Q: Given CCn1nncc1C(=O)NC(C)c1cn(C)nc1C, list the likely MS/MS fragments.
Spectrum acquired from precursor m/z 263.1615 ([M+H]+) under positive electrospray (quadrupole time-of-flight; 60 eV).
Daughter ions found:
123.092 100 C7H11N2+
80.050 65 C5H6N+
97.076 43 C5H9N2+
82.066 41
107.061 41 C6H7N2+
68.050 27
67.042 24
108.069 24 C6H8N2+
68.014 23 C3H2NO+
95.061 15 C5H7N2+
96.019 15 C3H2N3O+
94.066 13 C6H8N+
70.029 13 C3H4NO+
81.058 13
79.055 11
93.045 8 C5H5N2+
CCS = 170.3
